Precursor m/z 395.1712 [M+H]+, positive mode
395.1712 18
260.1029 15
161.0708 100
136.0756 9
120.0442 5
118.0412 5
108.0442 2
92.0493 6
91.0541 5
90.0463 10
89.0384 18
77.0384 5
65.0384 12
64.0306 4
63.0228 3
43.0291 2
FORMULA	C21H22N4O4
DIAGNOSTIC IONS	77.0384 = phenyl
RDBE	13
SMILES	COc1cccc(N2CC(C(=O)NCc3cc(-c4ccco4)n(C)n3)CC2=O)c1
INSTRUMENT	Orbitrap ID-X, MSn scans merged into one pseudo-MS2
COLLISION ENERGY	NCE 20/30/40/60 merged
